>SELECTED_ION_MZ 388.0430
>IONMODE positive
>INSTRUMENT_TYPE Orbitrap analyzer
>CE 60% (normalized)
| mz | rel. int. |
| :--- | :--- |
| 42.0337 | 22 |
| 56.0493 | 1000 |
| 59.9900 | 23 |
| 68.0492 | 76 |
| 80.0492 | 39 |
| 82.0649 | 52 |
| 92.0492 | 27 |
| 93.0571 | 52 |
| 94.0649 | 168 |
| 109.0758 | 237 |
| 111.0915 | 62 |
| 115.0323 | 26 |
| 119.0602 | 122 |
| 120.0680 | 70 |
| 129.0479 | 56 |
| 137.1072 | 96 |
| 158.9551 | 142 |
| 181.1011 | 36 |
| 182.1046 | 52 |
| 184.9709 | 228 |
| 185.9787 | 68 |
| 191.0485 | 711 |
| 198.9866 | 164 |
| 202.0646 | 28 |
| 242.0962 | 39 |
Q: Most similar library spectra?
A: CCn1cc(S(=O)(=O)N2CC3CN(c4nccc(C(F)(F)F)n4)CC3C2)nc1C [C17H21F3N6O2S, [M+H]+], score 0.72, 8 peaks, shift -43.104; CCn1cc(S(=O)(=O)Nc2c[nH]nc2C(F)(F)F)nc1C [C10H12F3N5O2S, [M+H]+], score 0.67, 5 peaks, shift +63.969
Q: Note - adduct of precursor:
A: [M+H]+
Q: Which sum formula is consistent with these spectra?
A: C13H18BrN5O2S
Q: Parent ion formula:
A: C13H19BrN5O2S+
Q: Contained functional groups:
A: sulfonamide; imidazole; pyrazole; aryl bromide
Q: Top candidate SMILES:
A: CCn1cc(S(=O)(=O)N2CC(Cn3cc(Br)cn3)C2)nc1C
Q: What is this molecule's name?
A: 4-({3-[(4-bromo-1H-pyrazol-1-yl)methyl]azetidin-1-yl}sulfonyl)-1-ethyl-2-methyl-1H-imidazole
